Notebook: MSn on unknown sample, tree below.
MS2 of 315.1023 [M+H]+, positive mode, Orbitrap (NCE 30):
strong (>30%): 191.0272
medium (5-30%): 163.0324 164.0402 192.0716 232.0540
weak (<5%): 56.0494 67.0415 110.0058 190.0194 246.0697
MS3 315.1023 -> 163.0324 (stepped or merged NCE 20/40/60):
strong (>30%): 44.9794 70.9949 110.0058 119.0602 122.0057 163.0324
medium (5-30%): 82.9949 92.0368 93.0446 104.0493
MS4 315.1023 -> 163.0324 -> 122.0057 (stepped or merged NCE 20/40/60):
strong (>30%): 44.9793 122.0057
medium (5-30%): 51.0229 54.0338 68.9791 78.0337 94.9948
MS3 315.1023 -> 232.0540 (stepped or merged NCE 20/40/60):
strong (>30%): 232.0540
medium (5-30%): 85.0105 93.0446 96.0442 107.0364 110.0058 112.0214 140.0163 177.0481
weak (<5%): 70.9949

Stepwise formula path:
C14H15N6OS+ -(C6H8N4O)-> C8H7N2S+ -(C2H3N)-> C6H4NS+
C14H15N6OS+ -(C3H5N3)-> C11H10N3OS+
formula: C14H14N6OS
smiles: Cc1nc(-n2cccc2)sc1C(=O)N1CC(n2ccnn2)C1
